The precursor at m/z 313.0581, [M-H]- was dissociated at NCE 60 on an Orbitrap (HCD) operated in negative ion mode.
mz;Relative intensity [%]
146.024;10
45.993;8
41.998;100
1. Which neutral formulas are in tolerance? C14H10N4O5 (+0.8 ppm), C12H18ClF2O3P (+1.2 ppm), C15H14N4S2 (-1.9 ppm), C14H18O4S2 (+2.3 ppm), C15H17ClFO2P (+4.8 ppm); 34 CHNOPSFCl formulas within 5 ppm
2. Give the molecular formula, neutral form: C14H10N4O5
3. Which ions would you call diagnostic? 41.998 = cyanate
4. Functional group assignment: imide; nitro; urea; benzene ring; furan
5. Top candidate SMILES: c1cc([N+](=O)[O-])ccc1-c1ccc(C=NN2CC(=O)NC2=O)o1
6. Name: dantrolene
